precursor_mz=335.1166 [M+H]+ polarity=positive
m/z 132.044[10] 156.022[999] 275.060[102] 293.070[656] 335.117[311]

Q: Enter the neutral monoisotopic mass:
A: 334.1100
Q: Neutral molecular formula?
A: C15H18N4O3S
Q: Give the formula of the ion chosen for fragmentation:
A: C15H19N4O3S+
Q: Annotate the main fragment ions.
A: 293.070 C12H13N4O3S+; 275.060 C12H11N4O2S+; 156.022 C5H6N3OS+
Q: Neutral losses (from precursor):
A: C3H6 (propene) to 293.070
Q: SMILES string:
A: CC(C)OC(=O)c1cccc(NC(=O)CSc2nncn2C)c1
Q: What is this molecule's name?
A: isopropyl 3-({[(4-methyl-4H-1,2,4-triazol-3-yl)sulfanyl]acetyl}amino)benzoate
Q: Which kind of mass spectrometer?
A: Orbitrap ID-X
Q: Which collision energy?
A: 20% (normalized)
